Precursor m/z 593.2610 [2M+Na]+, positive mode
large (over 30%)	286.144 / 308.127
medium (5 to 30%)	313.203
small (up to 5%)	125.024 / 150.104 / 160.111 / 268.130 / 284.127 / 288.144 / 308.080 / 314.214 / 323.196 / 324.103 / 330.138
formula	C17H19NO3
precursor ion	C34H38N2NaO6+
groups	carboxylic acid, tertiary amine, benzene ring, piperidine, furan
name	3-[(4-phenylpiperidin-1-yl)methyl]furan-2-carboxylic acid
smiles	O=C(O)c1occc1CN1CCC(c2ccccc2)CC1
instrument	Bruker timsTOF Pro 2
collision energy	stepped 20/40/60 eV
ccs	291.0
